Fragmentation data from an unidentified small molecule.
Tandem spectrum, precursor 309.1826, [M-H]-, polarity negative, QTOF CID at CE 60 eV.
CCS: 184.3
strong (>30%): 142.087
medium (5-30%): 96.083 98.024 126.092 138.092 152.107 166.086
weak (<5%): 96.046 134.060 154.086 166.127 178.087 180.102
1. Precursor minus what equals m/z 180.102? C6H11NO2
2. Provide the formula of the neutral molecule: C16H26N2O4
3. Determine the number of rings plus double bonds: 5
4. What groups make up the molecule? carboxylic acid, amide, lactam
5. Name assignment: 1-[1-(2-methylpropyl)-5-oxopyrrolidine-3-amido]cyclohexane-1-carboxylic acid
6. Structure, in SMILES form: C(=O)(NC1(C(=O)O)CCCCC1)C1CC(=O)N(CC(C)C)C1
